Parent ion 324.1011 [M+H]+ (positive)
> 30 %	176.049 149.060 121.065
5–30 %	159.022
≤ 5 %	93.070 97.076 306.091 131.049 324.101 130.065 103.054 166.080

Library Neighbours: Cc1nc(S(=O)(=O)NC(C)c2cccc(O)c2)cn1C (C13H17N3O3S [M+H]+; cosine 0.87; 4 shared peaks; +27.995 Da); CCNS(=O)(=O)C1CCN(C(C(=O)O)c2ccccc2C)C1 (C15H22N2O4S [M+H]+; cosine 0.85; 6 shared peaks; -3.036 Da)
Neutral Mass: 323.0940
Formula: C14H17N3O4S
Fragments: 176.049 C5H10N3O2S+, 149.060 C9H9O2+, 121.065 C8H9O+
Smiles: Cc1cnn(C)c1S(=O)(=O)NCc1ccccc1CC(=O)O
Instrument: Orbitrap ID-X
Collision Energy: NCE 20%
